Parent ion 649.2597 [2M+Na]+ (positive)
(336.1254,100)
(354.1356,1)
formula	C15H23NO4S
rdbe	5
instrument	Bruker timsTOF Pro 2
collision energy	stepped 20/40/60 eV
ccs	259.8
